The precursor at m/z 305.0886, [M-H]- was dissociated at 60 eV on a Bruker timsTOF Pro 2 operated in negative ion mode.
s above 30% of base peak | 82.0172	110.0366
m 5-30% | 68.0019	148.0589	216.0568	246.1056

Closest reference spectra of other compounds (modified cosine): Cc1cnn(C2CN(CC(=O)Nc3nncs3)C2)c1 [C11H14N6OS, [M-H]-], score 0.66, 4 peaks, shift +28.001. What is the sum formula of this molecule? C14H15FN4OS. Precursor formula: C14H14FN4OS-. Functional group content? amide, tertiary amine, benzene ring, aryl fluoride. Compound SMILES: CC1c2ccc(F)cc2CCN1CC(=O)Nc1nncs1.
